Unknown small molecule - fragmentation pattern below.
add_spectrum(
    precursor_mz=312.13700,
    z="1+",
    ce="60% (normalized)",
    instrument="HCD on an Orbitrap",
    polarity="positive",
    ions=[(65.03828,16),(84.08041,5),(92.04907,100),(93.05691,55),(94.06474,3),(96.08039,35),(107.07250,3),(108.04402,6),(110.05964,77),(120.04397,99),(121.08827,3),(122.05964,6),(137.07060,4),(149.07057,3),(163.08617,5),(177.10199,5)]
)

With [M+H]+ as the ion type, we get M = 312.13700 - 1.0073 = 311.1297.
15 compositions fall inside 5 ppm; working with C14H21N3O3S (-2.1 ppm; RDBE 6).
Annotated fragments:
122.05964 C7H8NO+, loss of C7H14N2O2S
120.04397 C7H6NO+, loss of C7H16N2O2S
110.05964 C6H8NO+, loss of C8H14N2O2S
108.04402 C6H6NO+, loss of C8H16N2O2S
96.08039 C6H10N+, loss of C8H12N2O3S
93.05691 C6H7N+, loss of C8H15N2O3S
92.04907 C6H6N+, loss of C8H16N2O3S
84.08041 C5H10N+, loss of C9H12N2O3S; tetrahydropyridinium (piperidine type)
65.03828 C5H5+, loss of C9H17N3O3S
Fragment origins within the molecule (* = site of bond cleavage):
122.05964 *C(=O)c1cccnc1C
120.04397 *C(=O)c1cccnc1C
108.04402 *C(=O)c1cccnc1*
96.08039 *CC1CCN(*)CC1
These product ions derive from C1CN(S(C)(=O)=O)CCC1CNC(=O)c1cccnc1C, molecular formula C14H21N3O3S.
